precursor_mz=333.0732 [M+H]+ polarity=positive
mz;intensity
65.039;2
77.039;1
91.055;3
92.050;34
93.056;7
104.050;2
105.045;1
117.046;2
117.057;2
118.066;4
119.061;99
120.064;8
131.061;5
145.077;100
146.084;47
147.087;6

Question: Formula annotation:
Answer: C16H16N2O2S2
Question: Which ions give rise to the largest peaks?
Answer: 145.077 C9H9N2+; 131.061 C8H7N2+; 119.061 C7H7N2+
Question: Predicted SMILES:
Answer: n1c(CSc2ccccc2S(C)(=O)=O)cn2cccc(C)c12
Question: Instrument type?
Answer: Bruker timsTOF Pro 2
Question: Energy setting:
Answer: 60 eV
Question: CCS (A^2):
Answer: 169.1
